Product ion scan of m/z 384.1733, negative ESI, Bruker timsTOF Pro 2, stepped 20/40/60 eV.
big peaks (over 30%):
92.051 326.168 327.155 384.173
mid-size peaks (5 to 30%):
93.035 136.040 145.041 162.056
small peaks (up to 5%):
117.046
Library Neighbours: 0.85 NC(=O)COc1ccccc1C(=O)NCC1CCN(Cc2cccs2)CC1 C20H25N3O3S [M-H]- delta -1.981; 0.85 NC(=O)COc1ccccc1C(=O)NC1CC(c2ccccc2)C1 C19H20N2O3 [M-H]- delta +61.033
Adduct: [M-H]-
Neutral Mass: 385.1802
Candidate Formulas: C12H26F2N7O3P (+0.8 ppm), C21H24FN3O3 (+1.1 ppm), C16H27N5O4S (+5.7 ppm), C14H29FN3O6P (+7.2 ppm), C18H28FN3O3S (-7.7 ppm); 75 CHNOPSFCl formulas within 10 ppm
Formula: C21H24FN3O3
Fragments: 327.155 C19H20FN2O2-; 326.168 C19H21FN3O-; 162.056 C9H8NO2-; 145.041 C8H5N2O-; 136.040 C7H6NO2-
Smiles: NC(=O)COc1ccccc1C(=O)NC1CCN(Cc2ccc(F)cc2)CC1
